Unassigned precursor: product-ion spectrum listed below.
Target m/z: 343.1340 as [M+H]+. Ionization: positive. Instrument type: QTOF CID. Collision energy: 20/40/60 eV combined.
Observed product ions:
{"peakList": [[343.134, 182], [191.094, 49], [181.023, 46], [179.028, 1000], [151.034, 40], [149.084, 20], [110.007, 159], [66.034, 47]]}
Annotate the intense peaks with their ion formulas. 191.094 C9H11N4O+, 179.028 C8H7N2OS+, 151.034 C7H7N2S+, 66.034 C4H4N+. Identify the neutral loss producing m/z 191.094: C7H8N2S. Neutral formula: C16H18N6OS. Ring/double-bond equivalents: 11. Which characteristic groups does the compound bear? amide, piperazine, thiophene, pyrazole, pyrimidine. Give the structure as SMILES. Cc1nn(C)c2sc(C(=O)N3CCN(c4ncccn4)CC3)cc12. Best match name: 2-(4-{1,3-dimethyl-1H-thieno[2,3-c]pyrazole-5-carbonyl}piperazin-1-yl)pyrimidine.
